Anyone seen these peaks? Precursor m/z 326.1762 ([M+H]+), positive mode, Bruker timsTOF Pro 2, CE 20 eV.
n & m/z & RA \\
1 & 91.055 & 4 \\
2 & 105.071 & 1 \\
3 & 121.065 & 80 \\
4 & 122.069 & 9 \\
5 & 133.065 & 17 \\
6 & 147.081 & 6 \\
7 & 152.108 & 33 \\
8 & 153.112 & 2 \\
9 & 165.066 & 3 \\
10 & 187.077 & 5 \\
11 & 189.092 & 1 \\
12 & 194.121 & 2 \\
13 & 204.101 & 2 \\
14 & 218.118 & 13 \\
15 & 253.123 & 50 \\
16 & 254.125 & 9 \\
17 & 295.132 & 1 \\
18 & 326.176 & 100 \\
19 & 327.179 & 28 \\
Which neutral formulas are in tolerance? C20H23NO3 (+3.5 ppm), C11H28N5O2PS (-3.7 ppm), C12H28ClN5OS (-4.3 ppm), C15H29F2NS2 (-6.2 ppm); 28 CHNOPSFCl formulas within 10 ppm. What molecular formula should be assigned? C20H23NO3. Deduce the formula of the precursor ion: C20H24NO3+. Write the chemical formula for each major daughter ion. 152.108 C9H14NO+, 133.065 C9H9O+, 121.065 C8H9O+. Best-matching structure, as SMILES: COc1cccc(CN(C)C(=O)CC2CCOc3ccccc32)c1. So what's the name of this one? 2-(3,4-dihydro-2H-1-benzopyran-4-yl)-N-[(3-methoxyphenyl)methyl]-N-methylacetamide.
